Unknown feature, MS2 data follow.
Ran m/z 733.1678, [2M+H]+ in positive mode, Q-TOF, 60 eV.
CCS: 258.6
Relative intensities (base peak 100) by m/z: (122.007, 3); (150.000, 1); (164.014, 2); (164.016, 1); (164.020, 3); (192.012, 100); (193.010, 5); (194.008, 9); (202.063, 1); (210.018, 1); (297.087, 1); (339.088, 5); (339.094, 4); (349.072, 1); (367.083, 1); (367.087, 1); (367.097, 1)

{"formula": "C18H14N4O3S", "smiles": "Cc1ccc(-c2nnco2)cc1NC(=O)c1nc(-c2cccs2)oc1C"}
